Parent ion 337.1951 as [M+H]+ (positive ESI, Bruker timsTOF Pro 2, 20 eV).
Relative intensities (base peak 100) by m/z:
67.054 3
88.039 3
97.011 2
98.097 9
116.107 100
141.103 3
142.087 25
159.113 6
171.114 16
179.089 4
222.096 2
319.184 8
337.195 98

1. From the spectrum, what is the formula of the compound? C18H28N2O2S
2. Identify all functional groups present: alcohol, urea, thiophene
3. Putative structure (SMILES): CN(CC1CC(O)C1)C(=O)NCC1(c2cccs2)CCCCC1
